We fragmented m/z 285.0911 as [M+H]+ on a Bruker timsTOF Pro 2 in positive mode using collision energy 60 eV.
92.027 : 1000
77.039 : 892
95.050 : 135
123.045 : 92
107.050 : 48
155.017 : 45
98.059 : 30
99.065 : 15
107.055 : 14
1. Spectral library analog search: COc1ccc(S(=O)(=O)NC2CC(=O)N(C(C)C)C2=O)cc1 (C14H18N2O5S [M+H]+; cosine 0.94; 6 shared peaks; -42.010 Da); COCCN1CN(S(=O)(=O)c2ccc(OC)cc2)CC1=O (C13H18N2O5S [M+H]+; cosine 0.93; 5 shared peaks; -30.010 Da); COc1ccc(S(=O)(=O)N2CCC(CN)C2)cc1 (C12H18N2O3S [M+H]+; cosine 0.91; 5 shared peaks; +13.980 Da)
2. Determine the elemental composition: C12H16N2O4S
3. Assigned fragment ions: 95.050 C6H7O+, 92.027 C6H4O+, 77.039 C6H5+
4. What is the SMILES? COc1ccc(S(=O)(=O)N2CCNC(=O)CC2)cc1
